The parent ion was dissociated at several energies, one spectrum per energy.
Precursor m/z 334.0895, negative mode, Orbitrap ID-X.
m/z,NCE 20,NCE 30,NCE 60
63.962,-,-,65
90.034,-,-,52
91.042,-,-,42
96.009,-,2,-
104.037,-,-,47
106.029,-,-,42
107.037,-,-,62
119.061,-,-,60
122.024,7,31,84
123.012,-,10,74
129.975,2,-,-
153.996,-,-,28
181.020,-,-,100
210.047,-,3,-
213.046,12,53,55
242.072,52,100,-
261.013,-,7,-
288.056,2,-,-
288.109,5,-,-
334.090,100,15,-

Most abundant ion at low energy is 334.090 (C12H20N3O4S2-); at high energy it is 181.020 (C8H7NO2S-).
- Anyone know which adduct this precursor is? [M-H]-
- For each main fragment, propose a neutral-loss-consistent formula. 213.046 C9H11NO3S-, 181.020 C8H7NO2S-, 153.996 C6H4NO2S-, 123.012 C3H7O3S-, 91.042 C6H5N-, 90.034 C6H4N-, 63.962 O2S-
- Provide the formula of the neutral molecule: C12H21N3O4S2
- Connectivity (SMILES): CN=S(=O)(c1ccc(NS(=O)(=O)CCOC)cc1)N(C)C
